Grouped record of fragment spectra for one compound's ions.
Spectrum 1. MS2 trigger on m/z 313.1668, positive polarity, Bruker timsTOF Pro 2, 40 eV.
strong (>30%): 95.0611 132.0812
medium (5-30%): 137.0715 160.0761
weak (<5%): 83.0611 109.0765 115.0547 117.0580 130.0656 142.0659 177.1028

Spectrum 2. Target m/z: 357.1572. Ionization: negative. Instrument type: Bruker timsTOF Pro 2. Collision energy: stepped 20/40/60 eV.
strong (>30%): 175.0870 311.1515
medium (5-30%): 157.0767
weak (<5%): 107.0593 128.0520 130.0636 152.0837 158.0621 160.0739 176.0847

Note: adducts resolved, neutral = 312.1595 from 313.1668 as [M+H]+, 312.1590 from 357.1572 as [M+HCOO]-.
Formula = C17H20N4O2
Fragments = from the [M+HCOO]- precursor, 311.1515 C17H19N4O2-; 175.0870 C10H11N2O-; 157.0767 C10H9N2-
Smiles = Cn1cc(CCC(=O)N2CC(C(N)=O)Cc3ccccc32)cn1
